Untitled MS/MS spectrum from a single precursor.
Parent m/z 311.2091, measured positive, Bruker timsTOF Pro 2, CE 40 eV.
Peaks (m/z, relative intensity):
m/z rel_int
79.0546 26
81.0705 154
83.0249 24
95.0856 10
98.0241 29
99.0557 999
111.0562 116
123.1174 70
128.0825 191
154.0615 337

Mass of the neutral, [M+H]+ basis: 311.2091 - 1.0073 = 310.2018 Da
Accurate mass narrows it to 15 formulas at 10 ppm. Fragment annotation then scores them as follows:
C13H23FN8 -3.7 ppm, 64%
C15H26N4O3 +4.3 ppm, 100%
C10H24F2N8O -7.4 ppm, 73%
C9H27N8O2P +7.6 ppm, 80%
C20H26N2O -8.7 ppm, 71%
Final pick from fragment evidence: C15H26N4O3, at +4.3 ppm, RDBE 5.
Assign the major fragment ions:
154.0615 C6H8N3O2+, loss of C9H19NO
128.0825 C5H10N3O+, loss of C10H17NO2
123.1174 C9H15+, loss of C6H12N4O3
111.0562 C5H7N2O+, loss of C10H20N2O2
99.0557 C4H7N2O+, loss of C11H20N2O2
81.0705 C6H9+, loss of C9H18N4O3
Structural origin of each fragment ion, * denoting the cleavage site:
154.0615 *C(=O)NCCc1nc(C)no1
128.0825 *NCCc1nc(C)no1
123.1174 *CC(*)(C)C1CCCCC1
111.0562 *CCc1nc(C)no1
Compound: C(=O)(NCCc1nc(C)no1)NC(C)(CO)C1CCCCC1; Formula: C15H26N4O3
